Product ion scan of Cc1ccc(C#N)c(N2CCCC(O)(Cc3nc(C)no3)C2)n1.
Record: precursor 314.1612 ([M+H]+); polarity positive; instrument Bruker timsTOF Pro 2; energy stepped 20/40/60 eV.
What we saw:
mz                 Relative intensity annotation
========================================================
212.119            1.00               C13H14N3+
296.152            0.61               C16H18N5O+
314.162            0.23               C16H20N5O2+
227.130            0.23               C13H15N4+
146.072            0.22               C8H8N3+
197.096            0.21
196.089            0.11               C12H10N3+
117.046            0.11               C7H5N2+
134.072            0.10               C7H8N3+
216.114            0.08               C12H14N3O+
210.103            0.08               C13H12N3+
238.099            0.07
172.088            0.06               C10H10N3+
268.156            0.05               C15H18N5+
184.088            0.05               C11H10N3+
77.040             0.04               C6H5+
CCS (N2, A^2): 175.2
